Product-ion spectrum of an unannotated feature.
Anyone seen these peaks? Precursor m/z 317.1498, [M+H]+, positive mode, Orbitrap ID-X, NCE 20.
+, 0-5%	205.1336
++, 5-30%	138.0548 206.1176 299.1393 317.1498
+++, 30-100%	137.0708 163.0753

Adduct [M+H]+ -> M = 317.1498 - 1.0073 = 316.1425 Da
23 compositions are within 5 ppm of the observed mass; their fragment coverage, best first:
C17H20N2O4 +0.7 ppm, 100%
C14H21FN2O5 -2.9 ppm, 97%
C12H21ClN6O2 +3.4 ppm, 97%
C11H21N6O3P +3.9 ppm, 97%
Fragment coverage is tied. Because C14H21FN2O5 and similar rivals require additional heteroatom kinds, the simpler C17H20N2O4 is chosen (+0.7 ppm; RDBE 9).
Product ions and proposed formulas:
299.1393 C17H19N2O3+, loss of water (H2O)
206.1176 C12H16NO2+, loss of C5H5NO2
163.0753 C10H11O2+, loss of C7H10N2O2
138.0548 C7H8NO2+, loss of C10H13NO2
137.0708 C7H9N2O+, loss of C10H12O3
Which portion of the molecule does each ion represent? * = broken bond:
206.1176 *CCNC(=O)c1cccc(OCCC)c1
163.0753 *C(=O)c1cccc(OCCC)c1
138.0548 *CCNC(=O)c1ccco1
The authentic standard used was N-{2-[(3-propoxybenzoyl)amino]ethyl}-2-furamide, C17H20N2O4, SMILES CCCOc1cccc(C(=O)NCCNC(=O)c2ccco2)c1.
